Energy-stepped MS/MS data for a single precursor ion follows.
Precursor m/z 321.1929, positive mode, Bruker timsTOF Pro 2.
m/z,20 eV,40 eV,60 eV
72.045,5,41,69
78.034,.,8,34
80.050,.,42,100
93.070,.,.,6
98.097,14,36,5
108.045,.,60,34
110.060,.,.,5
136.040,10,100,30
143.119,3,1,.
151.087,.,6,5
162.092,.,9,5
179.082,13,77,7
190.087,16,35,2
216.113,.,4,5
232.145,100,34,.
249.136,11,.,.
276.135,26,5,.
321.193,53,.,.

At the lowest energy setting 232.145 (C13H18N3O+) is the base peak; at the highest, 80.050 (C5H6N+) is.
Identify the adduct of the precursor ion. [M+H]+. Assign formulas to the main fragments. 276.135 C14H18N3O3+, 249.136 C12H17N4O2+, 232.145 C13H18N3O+, 190.087 C11H12NO2+, 179.082 C9H11N2O2+, 136.040 C7H6NO2+, 108.045 C6H6NO+, 98.097 C6H12N+. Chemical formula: C16H24N4O3. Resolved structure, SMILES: CN(C)C(=O)N1CCN(C(=O)c2ccn(C)c(=O)c2)C(C)(C)C1. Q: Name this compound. N,N,3,3-tetramethyl-4-(1-methyl-2-oxo-1,2-dihydropyridine-4-carbonyl)piperazine-1-carboxamide.
